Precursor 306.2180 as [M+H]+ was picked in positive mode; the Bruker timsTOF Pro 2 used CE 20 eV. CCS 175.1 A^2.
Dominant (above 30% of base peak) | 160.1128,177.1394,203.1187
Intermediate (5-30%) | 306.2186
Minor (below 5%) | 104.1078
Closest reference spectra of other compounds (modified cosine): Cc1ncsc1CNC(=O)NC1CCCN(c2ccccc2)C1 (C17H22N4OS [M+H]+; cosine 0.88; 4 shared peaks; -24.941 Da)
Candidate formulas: C10H27N9S (-0.9 ppm), C17H27N3O2 (+1.3 ppm), C12H28ClN7 (+4.1 ppm); 9 CHNOPSFCl formulas within 10 ppm
Elemental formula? C17H27N3O2
SMILES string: C(=O)(NC(CO)C(C)C)NC(c1ccccn1)C1CCCC1
Any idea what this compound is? 1-[cyclopentyl(pyridin-2-yl)methyl]-3-[(2S)-1-hydroxy-3-methylbutan-2-yl]urea
